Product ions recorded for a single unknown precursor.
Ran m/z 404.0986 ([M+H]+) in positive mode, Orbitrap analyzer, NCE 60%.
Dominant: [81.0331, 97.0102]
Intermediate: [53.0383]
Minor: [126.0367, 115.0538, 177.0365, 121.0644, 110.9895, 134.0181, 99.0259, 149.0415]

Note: [M+H]+ assumed; M = 404.0986 - 1.0073 = 403.0913 Da.
formula_candidates=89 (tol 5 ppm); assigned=C20H21NO4S2; error=+0.3 ppm; rdbe=11
Product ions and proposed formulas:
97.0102 C5H5S+, loss of C15H17NO4S
81.0331 C5H5O+, loss of C15H17NO3S2
53.0383 C4H5+, loss of C16H17NO4S2
Likely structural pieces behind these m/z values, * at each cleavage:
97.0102 *Cc1ccsc1
81.0331 *Cc1ccco1
Compound: CS(=O)(=O)c1ccc(CCC(=O)N(Cc2ccsc2)Cc2ccco2)cc1; Formula: C20H21NO4S2
Isomers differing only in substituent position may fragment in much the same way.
